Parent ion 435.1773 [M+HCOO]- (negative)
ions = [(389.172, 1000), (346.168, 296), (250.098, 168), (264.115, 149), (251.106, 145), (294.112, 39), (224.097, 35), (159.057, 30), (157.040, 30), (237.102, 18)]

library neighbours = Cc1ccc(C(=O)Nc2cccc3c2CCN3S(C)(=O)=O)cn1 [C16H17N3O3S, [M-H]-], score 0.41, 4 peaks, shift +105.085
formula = C21H22N6O2
fragments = 389.172 C21H21N6O2-; 346.168 C20H20N5O-; 264.115 C16H14N3O-; 250.098 C15H12N3O-; 159.057 C9H7N2O-
smiles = c1cn(C)c(CNc2ccc(C(=O)Nc3ccc4c(c3)N(C(N)=O)CC4)cc2)n1
instrument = Bruker timsTOF Pro 2
collision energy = stepped 20/40/60 eV
ccs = 290.3
